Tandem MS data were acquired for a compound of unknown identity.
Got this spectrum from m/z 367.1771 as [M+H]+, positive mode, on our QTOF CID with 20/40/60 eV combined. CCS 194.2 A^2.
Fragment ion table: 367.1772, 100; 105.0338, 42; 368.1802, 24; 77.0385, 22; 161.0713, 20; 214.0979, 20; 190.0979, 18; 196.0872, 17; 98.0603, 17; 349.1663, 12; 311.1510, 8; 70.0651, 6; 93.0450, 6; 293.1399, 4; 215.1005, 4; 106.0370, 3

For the [M+H]+ case the neutral comes to 367.1771 - 1.0073 = 366.1698 Da.
Candidates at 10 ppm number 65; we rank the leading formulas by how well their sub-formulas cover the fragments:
C18H27N2O4P -2.8 ppm, 89%
C14H23N8O2P +4.5 ppm, 89%
C20H22N4O3 +1.7 ppm, 88%
C19H27ClN2O3 -3.3 ppm, 88%
C13H22N10OS -0.1 ppm, 86%
Parsimony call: C20H22N4O3 (+1.7 ppm, RDBE 12) beats C18H27N2O4P, which covers the fragments equally but needs more heteroatom kinds.
Here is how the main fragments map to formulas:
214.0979 C12H12N3O+, loss of C8H11NO2
190.0979 C10H12N3O+, loss of C10H11NO2
161.0713 C9H9N2O+, loss of C11H14N2O2
105.0338 C7H5O+, loss of C13H18N4O2; benzoyl
77.0385 C6H5+, loss of C14H18N4O3; phenyl
Q: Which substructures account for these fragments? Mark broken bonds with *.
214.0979 *Nc1ccc(NC(=O)c2ccccc2)nc1
190.0979 *c1ccc(NC(=O)C2CCN(*)C2)cn1
105.0338 *C(=O)c1ccccc1
77.0385 *c1ccccc1
Correct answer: CCC(=O)N1CCC(C(=O)Nc2ccc(NC(=O)c3ccccc3)nc2)C1 with formula C20H22N4O3
